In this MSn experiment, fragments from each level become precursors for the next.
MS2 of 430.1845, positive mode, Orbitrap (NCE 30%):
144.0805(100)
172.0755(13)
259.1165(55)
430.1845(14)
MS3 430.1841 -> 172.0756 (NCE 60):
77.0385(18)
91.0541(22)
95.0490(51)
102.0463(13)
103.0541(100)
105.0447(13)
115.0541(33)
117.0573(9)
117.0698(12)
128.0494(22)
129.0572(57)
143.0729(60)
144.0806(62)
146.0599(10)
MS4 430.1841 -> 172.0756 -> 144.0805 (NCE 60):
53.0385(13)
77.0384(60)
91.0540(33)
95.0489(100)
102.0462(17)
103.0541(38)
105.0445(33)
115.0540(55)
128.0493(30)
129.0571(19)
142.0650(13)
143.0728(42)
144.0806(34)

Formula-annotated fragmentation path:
C22H23F3N5O+ -(C11H13F3N4)-> C11H10NO+ -(CO)-> C10H10N+
Question: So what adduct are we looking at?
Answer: [M+H]+
Question: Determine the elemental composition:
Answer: C22H22F3N5O
Question: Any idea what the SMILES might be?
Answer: FC(F)(F)c1ccnc(N2CC3CN(C(=O)Cc4cn(C)c5ccccc45)CC3C2)n1
